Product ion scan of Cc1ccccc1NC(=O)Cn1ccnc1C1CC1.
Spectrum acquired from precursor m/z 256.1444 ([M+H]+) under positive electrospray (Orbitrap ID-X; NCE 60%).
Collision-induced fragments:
DOMINANT: m/z 109.0756, 120.0804
INTERMEDIATE: m/z 91.0538, 93.0695, 107.0600, 121.0756, 81.0444, 106.0648, 106.0521
MINOR: m/z 105.0695, 103.0538, 95.0488
